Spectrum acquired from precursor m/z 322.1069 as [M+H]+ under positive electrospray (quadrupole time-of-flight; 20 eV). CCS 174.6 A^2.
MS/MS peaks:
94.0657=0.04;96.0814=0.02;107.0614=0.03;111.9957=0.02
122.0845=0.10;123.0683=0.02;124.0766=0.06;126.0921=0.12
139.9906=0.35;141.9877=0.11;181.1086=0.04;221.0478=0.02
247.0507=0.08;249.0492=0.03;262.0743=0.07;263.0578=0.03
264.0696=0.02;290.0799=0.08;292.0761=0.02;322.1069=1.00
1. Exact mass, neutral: 321.0993
2. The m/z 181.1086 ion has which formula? C8H13N4O+
3. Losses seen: CH4O (methanol) to 290.0799
4. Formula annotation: C14H16ClN5O2
5. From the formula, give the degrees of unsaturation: 9
6. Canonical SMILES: COC1CN(C(=O)c2cncc(Cl)c2)CC1c1cn(C)nn1
